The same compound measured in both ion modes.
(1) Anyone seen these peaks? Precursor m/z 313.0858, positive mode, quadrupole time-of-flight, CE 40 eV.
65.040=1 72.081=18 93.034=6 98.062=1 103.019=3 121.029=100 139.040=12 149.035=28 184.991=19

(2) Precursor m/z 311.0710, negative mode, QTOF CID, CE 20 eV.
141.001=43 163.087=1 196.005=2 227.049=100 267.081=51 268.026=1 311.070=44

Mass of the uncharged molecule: 312.0785 from 313.0858 as [M+H]+; 312.0783 from 311.0710 as [M-H]-.
Which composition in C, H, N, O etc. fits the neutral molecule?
C13H16N2O5S
Interpreted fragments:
from the [M-H]- precursor, 267.081 C12H15N2O3S-; 227.049 C9H11N2O3S-; 141.001 C6H5O2S-
Q: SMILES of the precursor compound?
CN(C(=O)CNS(=O)(=O)c1ccc(C(=O)O)cc1)C1CC1
Compound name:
4-({[cyclopropyl(methyl)carbamoyl]methyl}sulfamoyl)benzoic acid
